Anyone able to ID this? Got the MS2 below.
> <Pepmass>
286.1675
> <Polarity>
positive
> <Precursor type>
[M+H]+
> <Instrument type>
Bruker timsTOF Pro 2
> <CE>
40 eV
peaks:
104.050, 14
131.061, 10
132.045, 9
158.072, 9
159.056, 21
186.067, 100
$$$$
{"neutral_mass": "285.1590", "precursor_ion": "C15H20N5O+", "fragments": "186.067 C10H8N3O+, 158.072 C9H8N3+, 132.045 C8H6NO+, 104.050 C7H6N+", "formula": "C15H19N5O", "rdbe": "9", "groups": "amide, primary amine, benzene ring, piperidine", "smiles": "C1CCC(N)CN1C(=O)c1ccc(-n2cncn2)c(C)c1"}
